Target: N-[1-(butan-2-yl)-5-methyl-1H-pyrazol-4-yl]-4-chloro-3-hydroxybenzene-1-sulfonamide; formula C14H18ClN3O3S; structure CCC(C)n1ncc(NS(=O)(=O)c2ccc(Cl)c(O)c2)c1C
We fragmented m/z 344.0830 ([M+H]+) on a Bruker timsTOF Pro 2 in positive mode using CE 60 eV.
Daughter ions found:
96.0562:100 124.0877:24 99.0001:14 70.0535:8 107.0609:5 128.0033:5 174.9620:4 69.0453:3 81.0448:3 126.9950:3 94.0419:2 138.1026:2
Collision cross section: 178.6
